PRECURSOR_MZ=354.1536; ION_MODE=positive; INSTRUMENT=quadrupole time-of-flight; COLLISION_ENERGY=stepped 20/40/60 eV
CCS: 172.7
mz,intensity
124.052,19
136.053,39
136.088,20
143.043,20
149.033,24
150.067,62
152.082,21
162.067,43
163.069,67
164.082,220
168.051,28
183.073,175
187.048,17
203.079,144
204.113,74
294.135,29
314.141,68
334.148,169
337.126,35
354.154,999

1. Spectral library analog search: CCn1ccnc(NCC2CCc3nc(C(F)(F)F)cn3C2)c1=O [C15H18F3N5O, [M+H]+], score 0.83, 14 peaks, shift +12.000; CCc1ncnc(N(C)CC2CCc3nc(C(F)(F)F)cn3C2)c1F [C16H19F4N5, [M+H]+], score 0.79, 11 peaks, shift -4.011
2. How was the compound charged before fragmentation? [M+H]+
3. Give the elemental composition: C16H18F3N5O
4. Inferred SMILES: O=c1c(NCC2CCc3nc(C(F)(F)F)cn3C2)nccn1C1CC1
